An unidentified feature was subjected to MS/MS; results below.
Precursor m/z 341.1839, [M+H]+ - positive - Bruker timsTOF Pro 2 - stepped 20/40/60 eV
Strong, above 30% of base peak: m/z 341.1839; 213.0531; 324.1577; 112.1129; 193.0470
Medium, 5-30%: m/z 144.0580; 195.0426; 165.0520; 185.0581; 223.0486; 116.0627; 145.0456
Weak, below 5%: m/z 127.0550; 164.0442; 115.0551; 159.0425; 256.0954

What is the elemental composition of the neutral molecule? C18H23F3N2O
Give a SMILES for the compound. CC(N)C1CCCN(C(=O)C2CC2c2cccc(C(F)(F)F)c2)C1
Compound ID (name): 1-(1-{2-[3-(trifluoromethyl)phenyl]cyclopropanecarbonyl}piperidin-3-yl)ethan-1-amine
